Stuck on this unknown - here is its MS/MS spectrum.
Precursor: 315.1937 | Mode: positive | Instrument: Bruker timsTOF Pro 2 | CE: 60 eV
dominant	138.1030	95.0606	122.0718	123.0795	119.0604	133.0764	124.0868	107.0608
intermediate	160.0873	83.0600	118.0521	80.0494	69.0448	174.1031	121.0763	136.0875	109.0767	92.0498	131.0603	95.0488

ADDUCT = [M+H]+
NEUTRAL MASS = 314.1855
PRECURSOR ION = C16H23N6O+
FRAGMENTS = 138.1030 C7H12N3+; 122.0718 C6H8N3+; 95.0606 C5H7N2+
FORMULA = C16H22N6O
RDBE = 9
GROUPS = lactam, aniline nitrogen, pyrazole, pyrimidine
SMILES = CC(C)c1nccc(NC2CCC(=O)NC2c2cnn(C)c2)n1
